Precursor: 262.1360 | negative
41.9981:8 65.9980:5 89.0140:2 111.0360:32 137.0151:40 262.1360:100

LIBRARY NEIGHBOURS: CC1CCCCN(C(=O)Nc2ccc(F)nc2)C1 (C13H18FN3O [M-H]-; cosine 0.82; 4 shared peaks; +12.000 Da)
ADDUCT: [M-H]-
CANDIDATE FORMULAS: C14H18FN3O (-0.4 ppm), C16H22ClN (-3.0 ppm), C9H18F5N3 (+4.5 ppm), C11H19F2N3O2 (-4.8 ppm); 5 CHNOPSFCl formulas within 5 ppm
FORMULA: C14H18FN3O
FRAGMENTS: 137.0151 C6H2FN2O-; 111.0360 C5H4FN2-; 65.9980 C3NO-; 41.9981 CNO-
DIAGNOSTIC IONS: 41.9981 = cyanate
SMILES: O=C(Nc1ccc(F)nc1)N1CC2CCCC(C2)C1
INSTRUMENT: Orbitrap ID-X
COLLISION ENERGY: NCE 20/45/60 merged
